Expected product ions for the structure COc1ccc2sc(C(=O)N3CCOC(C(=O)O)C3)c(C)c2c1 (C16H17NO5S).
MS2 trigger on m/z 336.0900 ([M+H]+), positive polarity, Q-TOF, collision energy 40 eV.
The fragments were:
strong (>30%): 205.0321 [C11H9O2S+]
medium (5-30%): 134.0186 [C8H6S+] 162.0139 [C9H6OS+] 177.0373 [C10H9OS+] 207.0299
weak (<5%): 190.0083 [C10H6O2S+]
CCS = 174.9
